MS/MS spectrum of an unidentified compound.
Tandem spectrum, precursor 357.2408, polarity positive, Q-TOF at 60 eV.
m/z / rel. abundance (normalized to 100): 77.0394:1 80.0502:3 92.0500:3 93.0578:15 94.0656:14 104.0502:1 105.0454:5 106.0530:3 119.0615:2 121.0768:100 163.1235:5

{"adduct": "[M+H]+", "formula": "C19H28N6O", "groups": "amide, secondary amine, aniline nitrogen, pyridine, pyrazole", "smiles": "CC(C)N(C)c1ccc(CNCC2CCn3ncc(C(N)=O)c3C2)cn1"}
